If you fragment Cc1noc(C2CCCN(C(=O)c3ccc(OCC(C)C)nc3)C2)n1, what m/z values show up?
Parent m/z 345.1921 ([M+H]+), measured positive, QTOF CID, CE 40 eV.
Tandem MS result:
94.029 67 C5H4NO+
122.024 999 C6H4NO2+
139.087 112 C7H11N2O+
168.114 315 C8H14N3O+
Collision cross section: 187.6
